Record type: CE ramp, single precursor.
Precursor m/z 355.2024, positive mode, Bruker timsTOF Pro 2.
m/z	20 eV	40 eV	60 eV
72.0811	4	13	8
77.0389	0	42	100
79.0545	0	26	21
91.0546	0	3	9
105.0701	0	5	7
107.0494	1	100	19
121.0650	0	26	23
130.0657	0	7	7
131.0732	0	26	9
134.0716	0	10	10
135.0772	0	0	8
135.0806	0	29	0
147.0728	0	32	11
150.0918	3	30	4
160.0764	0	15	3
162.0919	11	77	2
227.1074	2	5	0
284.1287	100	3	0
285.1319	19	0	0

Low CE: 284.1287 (C17H18NO3+) most intense. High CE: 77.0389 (C6H5+) most intense.
adduct: [M+H]+
fragments: 284.1287 C17H18NO3+, 162.0919 C10H12NO+, 160.0764 C10H10NO+, 150.0918 C9H12NO+, 135.0806 C9H11O+, 134.0716 C9H10O+, 131.0732 C9H9N+, 121.0650 C8H9O+
formula: C21H26N2O3
smiles: O(C)c1ccc(C(CNC(=O)COc2ccccc2)N2CCCC2)cc1
